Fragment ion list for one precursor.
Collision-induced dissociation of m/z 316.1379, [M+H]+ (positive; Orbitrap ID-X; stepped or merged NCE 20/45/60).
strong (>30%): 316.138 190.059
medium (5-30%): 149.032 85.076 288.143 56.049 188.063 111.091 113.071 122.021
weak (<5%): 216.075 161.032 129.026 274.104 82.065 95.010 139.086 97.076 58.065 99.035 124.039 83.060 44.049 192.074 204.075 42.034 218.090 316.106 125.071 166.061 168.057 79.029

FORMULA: C13H16F3N5O
RDBE: 7
SMILES: FC(F)(F)c1cc(N2CC(N3CCNC(=O)C3)C2)nc(C)n1
